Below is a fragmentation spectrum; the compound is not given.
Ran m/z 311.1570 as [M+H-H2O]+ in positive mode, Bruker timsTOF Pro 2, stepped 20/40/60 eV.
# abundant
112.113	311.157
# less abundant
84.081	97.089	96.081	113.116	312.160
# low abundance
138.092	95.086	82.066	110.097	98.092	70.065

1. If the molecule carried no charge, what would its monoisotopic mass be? 328.1598
2. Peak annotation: 112.113 C7H14N+; 97.089 C6H11N+; 84.081 C5H10N+
3. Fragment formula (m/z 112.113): C7H14N+
4. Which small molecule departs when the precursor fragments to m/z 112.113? C9H7F2NO2
5. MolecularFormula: C16H22F2N2O3
6. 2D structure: CC(C)(O)C1CCCN1C(=O)NCCOc1ccc(F)cc1F
